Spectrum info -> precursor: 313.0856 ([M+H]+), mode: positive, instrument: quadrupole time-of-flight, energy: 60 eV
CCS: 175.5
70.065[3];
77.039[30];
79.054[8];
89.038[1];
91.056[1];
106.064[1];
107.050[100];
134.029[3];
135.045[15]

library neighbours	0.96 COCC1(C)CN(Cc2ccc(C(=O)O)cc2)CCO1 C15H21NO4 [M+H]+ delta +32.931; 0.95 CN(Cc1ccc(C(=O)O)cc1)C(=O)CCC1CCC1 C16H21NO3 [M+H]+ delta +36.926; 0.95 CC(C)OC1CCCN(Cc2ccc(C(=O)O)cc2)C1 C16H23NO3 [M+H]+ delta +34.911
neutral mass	312.0780
candidate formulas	C21H12O3 (-1.0 ppm), C13H16N2O5S (+1.1 ppm), C10H14F2N2O7 (+4.5 ppm); 70 CHNOPSFCl formulas within 10 ppm
formula	C13H16N2O5S
groups	carboxylic acid; amide; sulfonamide; benzene ring
smiles	C(NC(=O)CN1CCCS1(=O)=O)c1ccc(C(=O)O)cc1
